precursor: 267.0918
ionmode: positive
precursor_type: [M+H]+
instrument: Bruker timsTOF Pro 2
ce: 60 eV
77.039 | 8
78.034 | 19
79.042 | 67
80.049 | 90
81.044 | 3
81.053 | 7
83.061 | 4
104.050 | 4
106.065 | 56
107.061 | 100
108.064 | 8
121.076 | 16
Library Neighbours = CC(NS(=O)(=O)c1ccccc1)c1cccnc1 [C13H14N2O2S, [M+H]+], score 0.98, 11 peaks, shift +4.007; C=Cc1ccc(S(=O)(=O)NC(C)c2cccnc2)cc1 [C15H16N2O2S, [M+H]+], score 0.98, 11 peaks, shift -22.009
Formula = C11H14N4O2S
Smiles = c1ncccc1C(C)NS(=O)(=O)c1cnn(C)c1
Name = 1-methyl-N-[1-(pyridin-3-yl)ethyl]-1H-pyrazole-4-sulfonamide
